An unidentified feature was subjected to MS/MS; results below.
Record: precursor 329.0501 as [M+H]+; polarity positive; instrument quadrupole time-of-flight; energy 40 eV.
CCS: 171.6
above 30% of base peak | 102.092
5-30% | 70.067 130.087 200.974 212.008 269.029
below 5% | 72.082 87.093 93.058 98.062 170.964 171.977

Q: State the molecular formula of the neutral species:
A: C13H17BrN2O3
Q: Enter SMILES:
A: O=C(OC)C(CC)NCC(=O)Nc1ccc(Br)cc1
Q: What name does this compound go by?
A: methyl 2-({[(4-bromophenyl)carbamoyl]methyl}amino)butanoate
